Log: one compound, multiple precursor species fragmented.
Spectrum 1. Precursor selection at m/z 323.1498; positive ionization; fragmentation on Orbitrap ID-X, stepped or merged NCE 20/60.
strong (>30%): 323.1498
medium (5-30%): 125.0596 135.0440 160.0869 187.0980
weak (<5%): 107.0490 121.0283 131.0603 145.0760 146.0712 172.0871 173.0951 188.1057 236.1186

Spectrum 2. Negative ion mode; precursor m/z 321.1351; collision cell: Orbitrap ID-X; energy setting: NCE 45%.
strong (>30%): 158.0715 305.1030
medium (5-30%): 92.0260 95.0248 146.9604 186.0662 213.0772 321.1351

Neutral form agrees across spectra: 322.1425 from 323.1498 as [M+H]+, 322.1424 from 321.1351 as [M-H]-.
Question: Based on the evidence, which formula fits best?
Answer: C18H18N4O2
Question: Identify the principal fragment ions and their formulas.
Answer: from the [M-H]- precursor, 305.1030 C17H13N4O2-; 213.0772 C11H9N4O-; 186.0662 C10H8N3O-; 158.0715 C9H8N3-
Question: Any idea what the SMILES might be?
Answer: n1(C)cc(-c2cc(CNC(=O)c3cccc(OC)c3)ccn2)cn1
